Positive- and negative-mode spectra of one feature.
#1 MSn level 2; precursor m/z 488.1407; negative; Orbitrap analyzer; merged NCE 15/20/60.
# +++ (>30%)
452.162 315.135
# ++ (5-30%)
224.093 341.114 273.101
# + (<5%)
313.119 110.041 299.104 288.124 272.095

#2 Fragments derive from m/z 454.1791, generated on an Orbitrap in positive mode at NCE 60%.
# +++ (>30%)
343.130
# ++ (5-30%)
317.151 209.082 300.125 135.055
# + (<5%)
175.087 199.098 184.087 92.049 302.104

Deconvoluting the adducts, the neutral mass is 453.1713 from 488.1407 as [M+Cl]-; 453.1718 from 454.1791 as [M+H]+.
formula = C25H20FN7O
fragments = from the [M+Cl]- precursor, 452.162 C25H19FN7O-, 315.135 C18H15N6-, 299.104 C17H11N6-, 224.093 C12H10N5-, 110.041 C6H5FN-
name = SP-96
smiles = Cn1cc(-c2ccc3c(Nc4cccc(NC(=O)Nc5cccc(F)c5)c4)ncnc3c2)cn1
